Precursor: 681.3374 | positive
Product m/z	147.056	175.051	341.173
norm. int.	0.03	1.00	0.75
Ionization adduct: [2M+H]+
Which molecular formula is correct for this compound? C17H20N6O2
Annotated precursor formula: C34H41N12O4+
Annotate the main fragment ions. 341.173 C17H21N6O2+, 175.051 C9H7N2O2+
Structural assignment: C1(Cn2cncn2)CCN(C(=O)c2ccc3[nH]c(=O)n(C)c3c2)CC1
Identify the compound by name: 1-methyl-6-{4-[(1H-1,2,4-triazol-1-yl)methyl]piperidine-1-carbonyl}-2,3-dihydro-1H-1,3-benzodiazol-2-one
MS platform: Bruker timsTOF Pro 2
CE: stepped 20/40/60 eV
CCS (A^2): 241.1
